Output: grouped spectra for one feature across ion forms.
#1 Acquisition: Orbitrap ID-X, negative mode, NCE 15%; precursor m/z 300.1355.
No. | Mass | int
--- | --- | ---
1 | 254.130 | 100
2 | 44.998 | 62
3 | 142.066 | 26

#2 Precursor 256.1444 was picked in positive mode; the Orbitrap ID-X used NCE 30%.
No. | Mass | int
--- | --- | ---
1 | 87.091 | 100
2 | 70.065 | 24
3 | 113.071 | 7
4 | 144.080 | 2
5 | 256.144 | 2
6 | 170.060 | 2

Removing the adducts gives 255.1373 from 300.1355 as [M+HCOO]-, 255.1371 from 256.1444 as [M+H]+.
1. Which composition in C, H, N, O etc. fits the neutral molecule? C15H17N3O
2. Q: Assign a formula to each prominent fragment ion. from the [M+HCOO]- precursor, 254.130 C15H16N3O-, 142.066 C10H8N-
3. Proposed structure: O=C(Nc1cccc2ccccc12)NC1CCNC1
